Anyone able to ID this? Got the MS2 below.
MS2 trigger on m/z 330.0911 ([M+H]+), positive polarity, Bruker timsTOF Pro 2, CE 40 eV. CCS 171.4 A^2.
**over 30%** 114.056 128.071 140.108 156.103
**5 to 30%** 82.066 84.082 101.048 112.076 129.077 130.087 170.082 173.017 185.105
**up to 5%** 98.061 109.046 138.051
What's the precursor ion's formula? C15H18ClFNO4+. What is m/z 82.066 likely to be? C5H8N+. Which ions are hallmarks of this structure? 109.046 = fluorobenzyl; 84.082 = tetrahydropyridinium (piperidine type). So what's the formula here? C15H17ClFNO4. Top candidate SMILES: CC(Oc1ccc(F)cc1Cl)C(=O)N1CCC(C(=O)O)CC1.
